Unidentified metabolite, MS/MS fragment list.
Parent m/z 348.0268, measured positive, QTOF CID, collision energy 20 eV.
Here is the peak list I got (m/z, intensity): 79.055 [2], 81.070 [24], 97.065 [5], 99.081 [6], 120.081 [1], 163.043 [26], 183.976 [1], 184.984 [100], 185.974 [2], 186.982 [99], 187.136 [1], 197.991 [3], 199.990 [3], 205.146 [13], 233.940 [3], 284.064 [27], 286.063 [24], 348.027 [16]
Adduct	[M+H]+
Formula	C13H18BrNO3S
Smiles	Cc1cc(Br)ccc1NS(=O)(=O)CC1CCCCO1
